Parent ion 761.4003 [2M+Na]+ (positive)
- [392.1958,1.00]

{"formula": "C21H27N3O3", "instrument": "Bruker timsTOF Pro 2", "collision_energy": "20 eV", "ccs": "281.0"}
